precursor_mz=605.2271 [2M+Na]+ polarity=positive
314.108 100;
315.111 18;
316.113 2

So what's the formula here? C15H15F2N3O
Which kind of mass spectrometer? Bruker timsTOF Pro 2
CE: 20 eV
Collision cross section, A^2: 233.4
